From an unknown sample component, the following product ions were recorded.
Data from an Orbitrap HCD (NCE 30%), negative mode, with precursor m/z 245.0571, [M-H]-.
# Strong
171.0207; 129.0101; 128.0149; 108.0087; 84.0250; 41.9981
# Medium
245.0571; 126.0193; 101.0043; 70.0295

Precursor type [M-H]-; M(neutral) = 245.0571 + 1.0073 = 246.0644 Da.
Formula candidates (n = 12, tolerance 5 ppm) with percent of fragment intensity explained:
C5H16ClN4O3P -1.9 ppm, 66%
C9H11FN2O5 -3.3 ppm, 100%
C7H11ClN6O2 +4.8 ppm, 85%
Most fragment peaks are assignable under C9H11FN2O5, so it is kept (-3.3 ppm, RDBE 5).
Assign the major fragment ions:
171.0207 C6H4FN2O3-, loss of C3H6O2 (methyl acetate or propionic acid)
129.0101 C4H2FN2O2-, loss of C5H8O3
128.0149 C5H3FNO2-, loss of C4H7NO3
108.0087 C5H2NO2-, loss of C4H8FNO3
41.9981 CNO-, loss of C8H10FNO4; cyanate
Fragment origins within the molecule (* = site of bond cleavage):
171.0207 *C(O)C(*)n1cc(F)c(=O)[nH]c1=O
129.0101 *n1cc(F)c(=O)[nH]c1=O
Record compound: doxifluridine [C9H11FN2O5] CC1OC(n2cc(F)c(=O)[nH]c2=O)C(O)C1O
Because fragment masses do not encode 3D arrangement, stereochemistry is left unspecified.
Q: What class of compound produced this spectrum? Nucleosides, nucleotides, and analogues / 5-deoxyribonucleosides
